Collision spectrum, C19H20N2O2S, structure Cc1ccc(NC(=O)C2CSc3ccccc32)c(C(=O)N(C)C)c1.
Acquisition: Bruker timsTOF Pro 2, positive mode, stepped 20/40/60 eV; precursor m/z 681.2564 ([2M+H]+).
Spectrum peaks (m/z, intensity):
135.0266 15 C8H7S+ | 162.0566 23 C9H8NO2+ | 296.0738 100 C17H14NO2S+
